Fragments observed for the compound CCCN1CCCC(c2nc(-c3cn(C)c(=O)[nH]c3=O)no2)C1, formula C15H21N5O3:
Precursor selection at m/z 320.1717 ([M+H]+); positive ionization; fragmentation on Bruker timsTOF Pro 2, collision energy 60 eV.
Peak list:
+++ (above 30% of base peak): 84.0809 [C5H10N+], 98.0966 [C6H12N+], 136.0508, 150.0302
++ (5-30%): 70.0652 [C4H8N+], 79.0292 [C4H3N2+], 82.0656 [C5H8N+], 86.0961 [C5H12N+], 91.0539 [C7H7+], 94.0391, 110.0978 [C7H12N+], 112.1122 [C7H14N+], 118.0645, 124.0509, 126.1276 [C8H16N+]
+ (below 5%): 69.0700 [C5H9+], 72.0811 [C4H10N+], 96.0799 [C6H10N+], 108.0554, 121.0659
Ion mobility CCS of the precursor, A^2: 178.0
